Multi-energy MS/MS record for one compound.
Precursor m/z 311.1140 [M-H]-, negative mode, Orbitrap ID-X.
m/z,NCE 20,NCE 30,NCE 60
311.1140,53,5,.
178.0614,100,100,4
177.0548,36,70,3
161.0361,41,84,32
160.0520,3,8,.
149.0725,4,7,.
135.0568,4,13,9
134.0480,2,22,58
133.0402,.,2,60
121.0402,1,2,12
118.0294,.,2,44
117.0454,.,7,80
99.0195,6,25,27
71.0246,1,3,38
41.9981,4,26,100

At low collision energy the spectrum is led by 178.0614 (C8H8N3O2-); at high energy, 41.9981 (CNO-) takes over.
{"fragments": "178.0614 C8H8N3O2-, 161.0361 C8H5N2O2-, 135.0568 C7H7N2O-, 134.0480 C7H6N2O-, 133.0402 C7H5N2O-, 121.0402 C6H5N2O-, 118.0294 C7H4NO-, 117.0454 C7H5N2-", "formula": "C16H16N4O3", "smiles": "COc1ccc(C=NNC(=O)CNC(=O)c2ccncc2)cc1", "name": "N-{2-[2-(4-methoxybenzylidene)hydrazino]-2-oxoethyl}isonicotinamide"}
